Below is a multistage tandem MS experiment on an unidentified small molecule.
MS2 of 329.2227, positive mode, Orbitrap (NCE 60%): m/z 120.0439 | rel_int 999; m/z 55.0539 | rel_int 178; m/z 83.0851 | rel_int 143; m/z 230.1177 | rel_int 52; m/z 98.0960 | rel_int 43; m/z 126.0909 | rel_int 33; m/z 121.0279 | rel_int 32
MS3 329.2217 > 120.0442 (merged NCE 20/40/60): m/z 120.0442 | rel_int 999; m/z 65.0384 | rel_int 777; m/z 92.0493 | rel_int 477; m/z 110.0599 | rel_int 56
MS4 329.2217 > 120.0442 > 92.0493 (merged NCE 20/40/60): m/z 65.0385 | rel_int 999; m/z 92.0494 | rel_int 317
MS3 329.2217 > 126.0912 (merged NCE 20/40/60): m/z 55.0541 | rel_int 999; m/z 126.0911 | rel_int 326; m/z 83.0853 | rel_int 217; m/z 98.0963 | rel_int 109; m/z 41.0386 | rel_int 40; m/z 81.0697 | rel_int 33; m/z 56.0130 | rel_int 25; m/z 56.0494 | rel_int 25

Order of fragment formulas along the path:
C20H29N2O2+ -(C13H23NO)-> C7H6NO+ -(CO)-> C6H6N+
C20H29N2O2+ -(C13H17NO)-> C7H12NO+
Ion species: [M+H]+
Chemical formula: C20H28N2O2
Assigned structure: O=C(Nc1ccc(C(=O)N2CCCCCC2)cc1)C1CCCCC1
Library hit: N-[4-(1-azepanylcarbonyl)phenyl]cyclohexanecarboxamide
